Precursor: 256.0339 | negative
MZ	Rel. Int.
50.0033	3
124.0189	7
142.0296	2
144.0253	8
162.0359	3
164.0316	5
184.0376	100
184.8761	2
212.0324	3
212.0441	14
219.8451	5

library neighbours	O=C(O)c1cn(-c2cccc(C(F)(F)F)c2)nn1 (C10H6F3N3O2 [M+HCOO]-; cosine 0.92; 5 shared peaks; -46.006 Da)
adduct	[M-H]-
formula	C10H6F3N3O2
neutral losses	CO2 (carbon dioxide) to 212.0441
groups	carboxylic acid, benzene ring, trifluoromethyl
smiles	O=C(O)c1nnn(-c2ccccc2)c1C(F)(F)F
instrument	Orbitrap ID-X, MSn scans merged into one pseudo-MS2
collision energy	NCE 15/20/40/60 merged
